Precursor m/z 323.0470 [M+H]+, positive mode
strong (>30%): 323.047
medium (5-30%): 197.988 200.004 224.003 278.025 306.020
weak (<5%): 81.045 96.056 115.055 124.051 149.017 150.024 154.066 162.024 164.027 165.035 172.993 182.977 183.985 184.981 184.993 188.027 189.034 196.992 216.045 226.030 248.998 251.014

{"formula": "C14H12Cl2N4O", "fragments": "306.020 C14H10Cl2N3O+, 278.025 C13H10Cl2N3+, 200.004 C9H8Cl2N+, 197.988 C9H6Cl2N+, 182.977 C9H5Cl2+, 164.027 C9H7ClN+, 124.051 C5H6N3O+", "smiles": "NC(=O)c1cncc(N2CCc3c(Cl)cc(Cl)cc3C2)n1", "name": "6-(5,7-dichloro-1,2,3,4-tetrahydroisoquinolin-2-yl)pyrazine-2-carboxamide", "instrument": "Bruker timsTOF Pro 2", "collision_energy": "stepped 20/40/60 eV"}
